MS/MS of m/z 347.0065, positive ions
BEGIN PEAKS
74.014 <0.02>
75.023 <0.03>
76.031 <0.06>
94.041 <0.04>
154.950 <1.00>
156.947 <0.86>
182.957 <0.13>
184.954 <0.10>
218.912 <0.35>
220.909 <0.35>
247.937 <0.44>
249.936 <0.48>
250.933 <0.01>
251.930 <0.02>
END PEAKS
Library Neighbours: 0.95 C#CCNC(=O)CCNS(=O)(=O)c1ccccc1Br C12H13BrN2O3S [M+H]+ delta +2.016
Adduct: [M+H]+
Formula: C12H15BrN2O3S
Smiles: S(=O)(=O)(NCCC(=O)NC1CC1)c1ccccc1Br
Instrument: Bruker timsTOF Pro 2
Collision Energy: stepped 20/40/60 eV
Ccs: 165.2
